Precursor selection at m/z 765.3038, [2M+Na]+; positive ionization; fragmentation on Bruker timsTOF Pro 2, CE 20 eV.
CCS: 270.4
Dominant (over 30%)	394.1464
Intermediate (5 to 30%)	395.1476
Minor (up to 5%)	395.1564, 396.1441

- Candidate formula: C21H25NO3S
- Calculated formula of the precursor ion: C42H50N2NaO6S2+
